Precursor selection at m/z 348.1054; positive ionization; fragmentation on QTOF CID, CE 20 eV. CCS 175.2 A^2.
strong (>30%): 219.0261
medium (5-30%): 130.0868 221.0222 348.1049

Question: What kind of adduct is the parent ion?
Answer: [M+H]+
Question: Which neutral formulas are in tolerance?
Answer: C13H18F5NO2S (+0.8 ppm), C13H21N3O4S2 (+2.2 ppm), C12H17F4NO6 (-3.1 ppm), C12H16F2N5O3P (+6.5 ppm), C13H22ClN5S2 (-6.9 ppm); 86 CHNOPSFCl formulas within 10 ppm
Question: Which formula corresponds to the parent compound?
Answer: C13H21N3O4S2
Question: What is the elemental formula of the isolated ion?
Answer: C13H22N3O4S2+
Question: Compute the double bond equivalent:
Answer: 5
Question: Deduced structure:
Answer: O=S(=O)(NCCc1ncc(CC)s1)N1CCCC(C(=O)O)C1
